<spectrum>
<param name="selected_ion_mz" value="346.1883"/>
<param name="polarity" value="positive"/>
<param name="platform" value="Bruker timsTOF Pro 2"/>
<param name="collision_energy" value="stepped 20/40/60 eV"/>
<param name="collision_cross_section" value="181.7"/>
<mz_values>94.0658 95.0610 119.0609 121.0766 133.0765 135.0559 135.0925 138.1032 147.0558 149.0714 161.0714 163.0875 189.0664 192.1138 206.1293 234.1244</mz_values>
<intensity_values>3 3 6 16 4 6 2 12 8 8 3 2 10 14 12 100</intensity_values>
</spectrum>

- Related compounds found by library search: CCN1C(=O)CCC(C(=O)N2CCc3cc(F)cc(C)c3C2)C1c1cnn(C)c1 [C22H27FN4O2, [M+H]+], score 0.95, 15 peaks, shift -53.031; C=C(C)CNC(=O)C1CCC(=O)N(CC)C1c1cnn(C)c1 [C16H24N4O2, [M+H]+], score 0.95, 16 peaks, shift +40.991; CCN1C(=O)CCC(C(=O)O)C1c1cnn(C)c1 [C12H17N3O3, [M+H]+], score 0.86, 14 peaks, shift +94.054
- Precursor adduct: [M+H]+
- Monoisotopic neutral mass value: 345.1801
- Formula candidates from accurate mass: C14H24FN5O4 (-0.6 ppm), C17H23N5O3 (+2.7 ppm), C12H29FN3O5P (-5.4 ppm), C12H21F2N9O (-7.8 ppm); 37 CHNOPSFCl formulas within 10 ppm
- Give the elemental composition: C17H23N5O3
- Output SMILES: CCN1C(=O)CCC(C(=O)N(C)Cc2ccon2)C1c1cnn(C)c1
- Identity: 1-ethyl-N-methyl-2-(1-methyl-1H-pyrazol-4-yl)-N-[(1,2-oxazol-3-yl)methyl]-6-oxopiperidine-3-carboxamide
